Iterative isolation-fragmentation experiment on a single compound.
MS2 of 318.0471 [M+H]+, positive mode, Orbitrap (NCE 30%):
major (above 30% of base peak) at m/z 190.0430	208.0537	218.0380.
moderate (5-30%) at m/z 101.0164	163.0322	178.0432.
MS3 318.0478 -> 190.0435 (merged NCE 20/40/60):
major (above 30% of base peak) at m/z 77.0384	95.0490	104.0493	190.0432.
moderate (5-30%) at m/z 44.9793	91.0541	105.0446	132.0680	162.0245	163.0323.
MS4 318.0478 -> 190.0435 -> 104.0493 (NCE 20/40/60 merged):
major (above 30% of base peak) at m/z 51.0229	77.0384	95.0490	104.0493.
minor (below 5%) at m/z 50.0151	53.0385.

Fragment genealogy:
C13H12N5OS2+ -(C4H4N2OS)-> C9H8N3S+
Formula	C13H11N5OS2
Smiles	O=C(CSc1ncn(-c2ccccc2)n1)Nc1nccs1
Name	2-[(1-phenyl-1H-1,2,4-triazol-3-yl)sulfanyl]-N-(1,3-thiazol-2-yl)acetamide
